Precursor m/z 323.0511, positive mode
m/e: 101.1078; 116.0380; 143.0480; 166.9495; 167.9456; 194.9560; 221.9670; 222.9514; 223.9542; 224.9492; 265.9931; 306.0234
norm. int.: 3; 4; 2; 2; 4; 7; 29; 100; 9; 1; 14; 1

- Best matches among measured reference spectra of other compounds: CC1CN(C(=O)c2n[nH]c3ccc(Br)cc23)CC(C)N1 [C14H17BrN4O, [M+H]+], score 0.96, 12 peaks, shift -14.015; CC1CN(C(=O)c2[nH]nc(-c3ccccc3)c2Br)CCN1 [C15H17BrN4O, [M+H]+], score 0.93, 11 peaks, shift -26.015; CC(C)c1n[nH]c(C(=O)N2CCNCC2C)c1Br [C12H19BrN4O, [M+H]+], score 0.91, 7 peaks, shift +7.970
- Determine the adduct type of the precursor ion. [M+H]+
- Molecular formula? C13H15BrN4O
- PRECURSOR_FORMULA: C13H16BrN4O+
- Interpreted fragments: 265.9931 C10H9BrN3O+; 222.9514 C8H4BrN2O+; 221.9670 C8H5BrN3+; 194.9560 C7H4BrN2+; 116.0380 C7H4N2+
- Total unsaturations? 8
- Please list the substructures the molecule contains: amide; secondary amine; benzene ring; piperazine; pyrazole; aryl bromide
- Proposed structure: CC1CN(C(=O)c2n[nH]c3ccc(Br)cc23)CCN1
- Which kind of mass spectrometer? Bruker timsTOF Pro 2
- Energy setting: 40 eV
- CCS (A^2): 172.6
